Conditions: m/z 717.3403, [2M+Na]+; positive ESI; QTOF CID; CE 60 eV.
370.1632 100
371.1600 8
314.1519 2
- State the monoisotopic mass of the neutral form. 347.1746
- Molecular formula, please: C20H21N5O
- Groups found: tertiary amine, nitrile, pyridine, pyrrolidine
- Structure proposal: Cc1nnc(C23CCCC2CN(Cc2cn4ccccc4c2C#N)C3)o1
